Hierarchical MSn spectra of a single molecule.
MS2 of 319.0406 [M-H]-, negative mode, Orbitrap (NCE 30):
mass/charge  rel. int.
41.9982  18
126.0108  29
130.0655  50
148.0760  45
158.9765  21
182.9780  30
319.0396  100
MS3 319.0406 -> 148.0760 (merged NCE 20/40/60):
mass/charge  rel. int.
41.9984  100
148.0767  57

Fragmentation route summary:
C16H13Cl2N2O- -(C7H3Cl2N)-> C9H10NO-
formula	C16H14Cl2N2O
smiles	O=C(CCc1ccccc1)NN=Cc1cccc(Cl)c1Cl
